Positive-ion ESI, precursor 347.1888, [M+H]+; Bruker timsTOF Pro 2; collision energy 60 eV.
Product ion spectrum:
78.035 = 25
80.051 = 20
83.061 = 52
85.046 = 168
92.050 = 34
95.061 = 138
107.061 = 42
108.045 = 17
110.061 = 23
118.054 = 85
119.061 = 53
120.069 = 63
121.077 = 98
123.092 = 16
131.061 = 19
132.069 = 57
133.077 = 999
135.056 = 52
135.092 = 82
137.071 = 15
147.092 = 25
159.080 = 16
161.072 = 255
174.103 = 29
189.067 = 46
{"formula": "C18H23FN4O2", "smiles": "Cn1ccnc1C1C(C(=O)N2CCC=C(F)C2)CCC(=O)N1C1CC1"}
